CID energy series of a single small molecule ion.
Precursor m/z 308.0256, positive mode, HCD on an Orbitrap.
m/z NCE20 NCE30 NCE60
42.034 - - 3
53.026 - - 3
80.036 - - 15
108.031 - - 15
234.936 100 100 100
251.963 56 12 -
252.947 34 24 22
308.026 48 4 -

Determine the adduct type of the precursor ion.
[M+H]+
Which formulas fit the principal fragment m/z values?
251.963 C5H7IN3O+, 234.936 C5H4IN2O+, 108.031 C5H4N2O+, 80.036 C4H4N2+
Which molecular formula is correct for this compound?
C9H14IN3O
Please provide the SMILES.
Ic1cn(C)nc1C(=O)NC(C)CC
Proposed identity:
N-(sec-butyl)-4-iodo-1-methyl-1H-pyrazole-3-carboxamide
